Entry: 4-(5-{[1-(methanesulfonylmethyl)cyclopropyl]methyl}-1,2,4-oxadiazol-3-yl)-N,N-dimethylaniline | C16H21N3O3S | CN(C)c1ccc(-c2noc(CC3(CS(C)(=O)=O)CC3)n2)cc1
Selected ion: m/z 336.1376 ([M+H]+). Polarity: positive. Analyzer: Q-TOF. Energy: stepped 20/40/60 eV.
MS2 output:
high (over 30%) at m/z 147.079 336.139 [C16H22N3O3S+].
mid (5 to 30%) at m/z 131.061 [C8H7N2+] 132.068 [C8H8N2+] 146.073 [C8H8N3+] 148.071 162.103 [C9H12N3+] 201.090 216.114 [C12H14N3O+] 257.153 [C15H19N3O+] 321.115 [C15H19N3O3S+].
low (up to 5%) at m/z 119.061 [C7H7N2+] 213.090 225.121 242.129 [C14H16N3O+] 256.145 [C15H18N3O+].
